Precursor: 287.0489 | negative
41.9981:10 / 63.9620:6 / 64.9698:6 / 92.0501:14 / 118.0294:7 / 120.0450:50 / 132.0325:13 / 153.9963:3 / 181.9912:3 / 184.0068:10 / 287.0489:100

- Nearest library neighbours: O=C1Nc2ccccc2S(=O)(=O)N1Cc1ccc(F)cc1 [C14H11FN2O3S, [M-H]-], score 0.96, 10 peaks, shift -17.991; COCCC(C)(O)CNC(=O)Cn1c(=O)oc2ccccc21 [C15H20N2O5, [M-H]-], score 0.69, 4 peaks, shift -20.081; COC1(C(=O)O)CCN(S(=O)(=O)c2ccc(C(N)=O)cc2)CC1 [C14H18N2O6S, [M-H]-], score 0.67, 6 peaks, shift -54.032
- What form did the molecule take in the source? [M-H]-
- What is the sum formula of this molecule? C14H12N2O3S
- Assigned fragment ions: 132.0325 C7H4N2O-, 120.0450 C7H6NO-, 92.0501 C6H6N-
- Deduced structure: O=C1Nc2ccccc2S(=O)(=O)N1Cc1ccccc1
- Instrument: Orbitrap ID-X
- Which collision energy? NCE 20/45/60 merged
